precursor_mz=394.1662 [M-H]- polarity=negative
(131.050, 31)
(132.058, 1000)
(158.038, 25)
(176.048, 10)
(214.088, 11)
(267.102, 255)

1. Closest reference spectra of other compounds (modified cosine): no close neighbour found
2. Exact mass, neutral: 395.1733
3. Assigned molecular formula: C23H25NO5
4. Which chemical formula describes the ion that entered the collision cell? C23H24NO5-
5. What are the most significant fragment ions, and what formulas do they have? 132.058 C9H8O-, 131.050 C9H7O-
6. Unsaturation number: 12
7. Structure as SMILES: O=C(O)CC1CN(C(=O)C2CC2c2ccc(OCc3ccccc3)cc2)CCO1
8. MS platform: Bruker timsTOF Pro 2
9. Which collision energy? 40 eV
10. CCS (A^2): 220.3
